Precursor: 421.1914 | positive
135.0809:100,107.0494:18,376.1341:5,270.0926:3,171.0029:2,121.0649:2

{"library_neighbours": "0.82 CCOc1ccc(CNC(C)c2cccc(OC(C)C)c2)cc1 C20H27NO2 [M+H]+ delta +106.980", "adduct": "[M+H]+", "formula": "C20H28N4O4S", "fragments": "376.1341 C18H22N3O4S+, 135.0809 C9H11O+, 107.0494 C7H7O+", "rdbe": "9", "groups": "amide, sulfonamide, benzene ring, piperidine, imidazole", "smiles": "CCOc1ccc(CNC(=O)C2CCN(S(=O)(=O)c3cn(CC)cn3)CC2)cc1", "name": "N-[(4-ETHOXYPHENYL)METHYL]-1-[(1-ETHYL-1H-IMIDAZOL-4-YL)SULFONYL]PIPERIDINE-4-CARBOXAMIDE", "instrument": "Orbitrap ID-X", "collision_energy": "30% (normalized)"}
